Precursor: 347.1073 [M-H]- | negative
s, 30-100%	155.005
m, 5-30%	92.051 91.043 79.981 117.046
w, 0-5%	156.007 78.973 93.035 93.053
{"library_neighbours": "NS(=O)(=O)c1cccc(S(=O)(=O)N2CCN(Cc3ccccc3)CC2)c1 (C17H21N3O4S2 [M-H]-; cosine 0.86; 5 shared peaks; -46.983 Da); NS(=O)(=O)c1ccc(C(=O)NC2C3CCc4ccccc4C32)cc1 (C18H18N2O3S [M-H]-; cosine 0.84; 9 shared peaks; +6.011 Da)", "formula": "C17H20N2O4S", "precursor_ion": "C17H19N2O4S-", "fragments": "155.005 C6H5NO2S-; 92.051 C6H6N-; 91.043 C6H5N-; 79.981 H2NO2S-; 78.973 HNO2S-", "smiles": "COCC(C)(NC(=O)c1ccc(S(N)(=O)=O)cc1)c1ccccc1", "instrument": "Bruker timsTOF Pro 2", "collision_energy": "60 eV", "ccs": "195.7"}
